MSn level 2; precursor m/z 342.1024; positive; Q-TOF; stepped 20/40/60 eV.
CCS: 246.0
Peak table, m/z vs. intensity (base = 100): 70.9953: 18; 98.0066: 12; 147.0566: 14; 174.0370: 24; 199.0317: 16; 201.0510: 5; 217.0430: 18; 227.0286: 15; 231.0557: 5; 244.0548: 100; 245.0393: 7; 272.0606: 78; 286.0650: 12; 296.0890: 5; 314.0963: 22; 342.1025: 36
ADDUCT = [M+H]+
FORMULA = C16H15N5O2S
SMILES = NC(=O)c1cccc(-c2nc(-c3cn(C4CCC4O)nn3)cs2)c1
